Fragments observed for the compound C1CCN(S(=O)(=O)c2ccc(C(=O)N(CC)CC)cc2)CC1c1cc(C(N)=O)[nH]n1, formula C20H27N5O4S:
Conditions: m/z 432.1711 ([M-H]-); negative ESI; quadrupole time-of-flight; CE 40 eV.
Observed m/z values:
- over 30%: 240.068 [C11H14NO3S-]	176.108 [C11H14NO-]
- 5 to 30%: 80.050 [C5H6N-]	325.203
- up to 5%: 432.168 [C20H26N5O4S-]	193.164
Ion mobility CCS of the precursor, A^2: 209.2
